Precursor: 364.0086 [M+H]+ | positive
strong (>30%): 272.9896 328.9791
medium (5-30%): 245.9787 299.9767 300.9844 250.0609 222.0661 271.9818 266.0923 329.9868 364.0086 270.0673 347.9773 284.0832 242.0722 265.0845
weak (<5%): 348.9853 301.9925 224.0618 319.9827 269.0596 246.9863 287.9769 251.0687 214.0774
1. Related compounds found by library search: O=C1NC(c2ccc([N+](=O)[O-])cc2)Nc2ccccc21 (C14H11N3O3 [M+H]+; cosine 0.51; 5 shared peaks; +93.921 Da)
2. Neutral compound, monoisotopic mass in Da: 363.0019
3. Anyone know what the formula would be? C15H11BrFN3O2
4. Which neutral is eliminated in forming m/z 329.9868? CH3F
5. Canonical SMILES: COc1cc2c(Nc3ccc(Br)cc3F)ncnc2cc1O
6. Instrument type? Orbitrap ID-X
7. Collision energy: 60% (normalized)
